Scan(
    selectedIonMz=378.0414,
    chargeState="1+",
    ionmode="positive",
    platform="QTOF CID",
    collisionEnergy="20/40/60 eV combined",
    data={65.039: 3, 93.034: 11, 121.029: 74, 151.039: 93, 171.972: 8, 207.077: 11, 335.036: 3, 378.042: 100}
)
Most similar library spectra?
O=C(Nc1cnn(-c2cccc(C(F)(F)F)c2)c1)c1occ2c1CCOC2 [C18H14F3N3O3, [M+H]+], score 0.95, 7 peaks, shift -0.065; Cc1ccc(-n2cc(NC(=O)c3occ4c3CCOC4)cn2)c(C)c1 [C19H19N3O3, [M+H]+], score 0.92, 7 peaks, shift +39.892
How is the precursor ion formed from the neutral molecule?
[M+H]+
Candidate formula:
C17H13Cl2N3O3
Which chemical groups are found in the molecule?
amide; benzene ring; furan; pyrazole; aryl chloride
Structure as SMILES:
O=C(Nc1cnn(-c2ccc(Cl)cc2Cl)c1)c1occ2c1CCOC2
